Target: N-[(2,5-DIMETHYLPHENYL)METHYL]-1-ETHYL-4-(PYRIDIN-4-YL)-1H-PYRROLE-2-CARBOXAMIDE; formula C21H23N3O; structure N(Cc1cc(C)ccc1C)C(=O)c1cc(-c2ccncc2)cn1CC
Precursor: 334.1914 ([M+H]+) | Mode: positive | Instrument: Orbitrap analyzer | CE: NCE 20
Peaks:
peak 334.1910 I=100
peak 162.0907 I=13
peak 101.1067 I=3
